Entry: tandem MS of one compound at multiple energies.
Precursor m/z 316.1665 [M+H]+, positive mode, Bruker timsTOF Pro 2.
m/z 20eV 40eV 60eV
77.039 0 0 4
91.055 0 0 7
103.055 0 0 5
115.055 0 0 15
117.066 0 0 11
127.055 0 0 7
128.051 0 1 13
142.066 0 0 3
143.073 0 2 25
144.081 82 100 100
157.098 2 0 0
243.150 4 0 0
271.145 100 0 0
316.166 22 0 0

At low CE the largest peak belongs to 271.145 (C16H19N2O2+); by high CE, 144.081 (C10H10N+) is largest.
{"formula": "C17H21N3O3", "smiles": "COC1CC(C(N)=O)N(C(=O)Cn2c(C)cc3ccccc32)C1"}
